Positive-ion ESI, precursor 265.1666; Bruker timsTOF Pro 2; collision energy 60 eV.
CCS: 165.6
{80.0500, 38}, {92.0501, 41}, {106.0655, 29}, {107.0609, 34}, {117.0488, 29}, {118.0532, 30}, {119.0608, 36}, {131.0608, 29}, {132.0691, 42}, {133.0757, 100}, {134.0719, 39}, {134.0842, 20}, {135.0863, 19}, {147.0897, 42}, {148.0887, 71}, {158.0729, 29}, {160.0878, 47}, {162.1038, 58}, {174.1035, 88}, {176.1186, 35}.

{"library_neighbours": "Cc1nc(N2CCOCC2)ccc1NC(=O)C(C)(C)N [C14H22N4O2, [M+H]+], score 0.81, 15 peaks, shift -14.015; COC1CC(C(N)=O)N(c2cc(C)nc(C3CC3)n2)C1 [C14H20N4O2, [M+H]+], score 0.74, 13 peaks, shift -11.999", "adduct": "[M+H]+", "formula": "C13H20N4O2", "fragments": "174.1035 C10H12N3+; 148.0887 C8H10N3+; 133.0757 C8H9N2+", "smiles": "Cc1nc(N2CCOCC2)ccc1NC(=O)C(C)N"}
